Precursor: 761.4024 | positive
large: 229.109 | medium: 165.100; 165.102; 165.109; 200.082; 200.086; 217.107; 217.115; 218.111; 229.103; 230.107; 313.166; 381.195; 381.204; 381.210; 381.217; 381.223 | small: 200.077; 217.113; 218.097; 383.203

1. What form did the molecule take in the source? [2M+H]+
2. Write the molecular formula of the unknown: C20H24N6O2
3. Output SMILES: CCc1c(C(=O)NCC2CCCOC2c2cn[nH]c2)cnn1-c1ccccn1
4. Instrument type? Bruker timsTOF Pro 2
5. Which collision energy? 40 eV
